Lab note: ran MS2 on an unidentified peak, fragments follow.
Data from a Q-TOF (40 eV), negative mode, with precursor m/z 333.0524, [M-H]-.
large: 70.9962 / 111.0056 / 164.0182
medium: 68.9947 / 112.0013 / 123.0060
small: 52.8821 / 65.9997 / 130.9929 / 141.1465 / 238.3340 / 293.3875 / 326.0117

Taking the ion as [M-H]-, the neutral mass is 333.0524 + 1.0073 = 334.0597 Da.
Mass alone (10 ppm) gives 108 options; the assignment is C13H13F3N2O3S, error -0.7 ppm, RDBE 7.
Explained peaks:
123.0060 C4H2F3O-, loss of C9H10N2O2S
68.9947 CF3-, loss of C12H12N2O3S
Suggested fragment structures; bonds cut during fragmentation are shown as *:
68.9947 *C(F)(F)F
Match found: C13H13F3N2O3S / Cc1sc(-c2ccco2)nc1C(=O)NCCC(O)C(F)(F)F
